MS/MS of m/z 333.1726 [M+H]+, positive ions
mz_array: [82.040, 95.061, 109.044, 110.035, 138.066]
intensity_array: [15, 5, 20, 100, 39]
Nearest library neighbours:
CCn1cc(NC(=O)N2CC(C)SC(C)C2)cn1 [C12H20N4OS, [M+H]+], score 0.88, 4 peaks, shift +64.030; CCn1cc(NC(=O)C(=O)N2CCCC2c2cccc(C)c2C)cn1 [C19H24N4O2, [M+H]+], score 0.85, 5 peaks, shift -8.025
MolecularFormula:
C17H21FN4O2
Fragment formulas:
138.066 C6H8N3O+; 110.035 C4H4N3O+; 109.044 C7H6F+; 82.040 C3H4N3+
Determine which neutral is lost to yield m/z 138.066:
C11H14FNO
List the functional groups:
amide, benzene ring, pyrazole, aryl fluoride
Propose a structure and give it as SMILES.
CCn1cc(NC(=O)C(=O)NCC(C)(C)c2ccc(F)cc2)cn1
MS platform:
Bruker timsTOF Pro 2
CE:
60 eV
Collision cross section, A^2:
189.7
